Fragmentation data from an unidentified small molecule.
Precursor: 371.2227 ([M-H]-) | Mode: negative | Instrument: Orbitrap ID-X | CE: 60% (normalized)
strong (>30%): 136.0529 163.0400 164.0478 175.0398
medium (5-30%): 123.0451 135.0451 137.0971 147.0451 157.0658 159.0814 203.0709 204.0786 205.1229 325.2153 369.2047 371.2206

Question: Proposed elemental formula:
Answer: C23H32O4
Question: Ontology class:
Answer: Organooxygen compounds / Carbonyl compounds
Question: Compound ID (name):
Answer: LL-Z1272.Episilon
Question: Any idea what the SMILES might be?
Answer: CC(=CCc1c(O)cc(C)c(C=O)c1O)CCC1(C)C(C)CCC(=O)C1C
